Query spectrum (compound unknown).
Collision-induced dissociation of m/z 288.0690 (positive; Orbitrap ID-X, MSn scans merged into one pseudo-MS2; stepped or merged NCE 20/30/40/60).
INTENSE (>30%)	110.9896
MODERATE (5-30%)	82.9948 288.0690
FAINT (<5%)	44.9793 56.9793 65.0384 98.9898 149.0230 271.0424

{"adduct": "[M+H-H2O]+", "formula": "C15H15NO4S", "rdbe": "9", "smiles": "CC(O)(CNC(=O)c1cccs1)c1ccc2c(c1)OCO2"}
